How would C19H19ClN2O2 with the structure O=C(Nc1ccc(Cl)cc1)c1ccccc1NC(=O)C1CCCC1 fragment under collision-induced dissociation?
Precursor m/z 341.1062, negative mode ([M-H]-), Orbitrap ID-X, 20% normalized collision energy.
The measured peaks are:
126.011  537 <C6H5ClN->
214.087  48 <C13H12NO2->
245.048  82 <C13H10ClN2O->
341.105  999 <C19H18ClN2O2->
